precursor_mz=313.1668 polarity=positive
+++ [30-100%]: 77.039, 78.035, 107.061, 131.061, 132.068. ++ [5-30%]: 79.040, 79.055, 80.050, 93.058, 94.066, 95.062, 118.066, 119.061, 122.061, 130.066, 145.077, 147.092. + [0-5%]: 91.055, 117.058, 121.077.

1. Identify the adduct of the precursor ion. [M+H]+
2. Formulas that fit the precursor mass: C17H20N4O2 (+2.9 ppm), C14H24ClF3N2 (+4.8 ppm), C12H21ClN8 (+5.6 ppm); 31 CHNOPSFCl formulas within 10 ppm
3. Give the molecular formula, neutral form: C17H20N4O2
4. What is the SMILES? CCc1cc(C(=O)NC2CCN(c3ccccn3)C2)cc(=O)[nH]1
5. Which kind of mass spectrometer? Bruker timsTOF Pro 2
6. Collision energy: 60 eV
7. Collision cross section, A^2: 182.4
